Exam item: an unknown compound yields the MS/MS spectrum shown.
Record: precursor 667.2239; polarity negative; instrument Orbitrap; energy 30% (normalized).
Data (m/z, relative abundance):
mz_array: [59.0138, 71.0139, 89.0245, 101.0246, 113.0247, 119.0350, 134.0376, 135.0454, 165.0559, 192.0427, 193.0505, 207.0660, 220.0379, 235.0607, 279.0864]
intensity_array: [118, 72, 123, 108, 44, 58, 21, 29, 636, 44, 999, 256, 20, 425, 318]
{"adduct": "[M-H]-", "neutral_mass": "668.2316", "fragments": "235.0607 C12H11O5-, 193.0505 C10H9O4-, 165.0559 C9H9O3-", "diagnostic_ions": "113.0247 = hexuronic-acid or hexose ring fragment; 59.0138 = acetate or sugar cross-ring ion", "formula": "C31H40O16", "class": "Prenol lipids / Terpene glycosides", "name": "Scropheanoside I", "smiles": "C(=Cc1ccc(OC)c(O)c1)C(=O)OC1C(C)OC(OC2C=C(CO)C3C(OC4OC(CO)C(O)C(O)C4O)OC=CC23)C(O)C1O"}
